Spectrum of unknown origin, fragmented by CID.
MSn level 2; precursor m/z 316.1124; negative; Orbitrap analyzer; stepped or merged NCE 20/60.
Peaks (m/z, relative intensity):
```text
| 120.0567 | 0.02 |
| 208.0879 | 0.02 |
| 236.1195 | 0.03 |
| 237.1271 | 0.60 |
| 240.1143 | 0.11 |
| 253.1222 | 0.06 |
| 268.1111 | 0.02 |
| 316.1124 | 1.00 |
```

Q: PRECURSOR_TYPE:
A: [M-H]-
Q: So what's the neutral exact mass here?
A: 317.1198
Q: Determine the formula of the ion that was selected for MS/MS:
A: C16H18N3O2S-
Q: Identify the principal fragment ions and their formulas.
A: 237.1271 C15H15N3-, 236.1195 C15H14N3-
Q: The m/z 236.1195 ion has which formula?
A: C15H14N3-
Q: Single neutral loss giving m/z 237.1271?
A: CH3O2S
Q: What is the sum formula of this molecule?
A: C16H19N3O2S
Q: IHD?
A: 9
Q: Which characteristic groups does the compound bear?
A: sulfone, aniline nitrogen, benzene ring, pyrimidine
Q: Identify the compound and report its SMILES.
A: C1CC1c1nc(CC)cc(Nc2ccc(S(C)(=O)=O)cc2)n1
